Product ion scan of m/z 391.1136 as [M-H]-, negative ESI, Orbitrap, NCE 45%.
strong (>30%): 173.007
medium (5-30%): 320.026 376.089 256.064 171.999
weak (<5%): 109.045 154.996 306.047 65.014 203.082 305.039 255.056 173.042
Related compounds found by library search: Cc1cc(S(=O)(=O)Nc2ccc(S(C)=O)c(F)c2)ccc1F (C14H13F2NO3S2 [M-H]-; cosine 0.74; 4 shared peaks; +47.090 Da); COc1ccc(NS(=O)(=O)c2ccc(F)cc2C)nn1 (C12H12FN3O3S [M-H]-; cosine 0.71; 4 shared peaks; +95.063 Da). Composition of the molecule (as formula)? C19H21FN2O4S. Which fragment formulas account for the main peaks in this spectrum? 376.089 C18H17FN2O4S-, 256.064 C11H14NO4S-, 109.045 C7H6F-. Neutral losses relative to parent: CH3 (a methyl radical) to 376.089. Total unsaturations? 10. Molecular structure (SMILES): Cc1cc(F)ccc1S(=O)(=O)Nc1ccc2c(c1)N(C)C(=O)C(C)(C)CO2.
